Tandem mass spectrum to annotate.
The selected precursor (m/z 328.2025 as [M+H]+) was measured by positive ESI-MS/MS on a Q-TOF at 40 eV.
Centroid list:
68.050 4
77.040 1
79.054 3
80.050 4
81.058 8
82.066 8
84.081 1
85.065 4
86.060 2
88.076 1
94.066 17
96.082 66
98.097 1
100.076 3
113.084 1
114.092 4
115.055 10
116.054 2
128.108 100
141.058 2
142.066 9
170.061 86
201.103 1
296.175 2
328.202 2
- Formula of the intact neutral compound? C19H25N3O2
- What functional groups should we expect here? amide, methoxy, tertiary amine, nitrile, benzene ring, pyrrolidine
- Best-matching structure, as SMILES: COC1CC(CN(C)C(=O)c2ccc(C3(C#N)CC3)cc2)N(C)C1
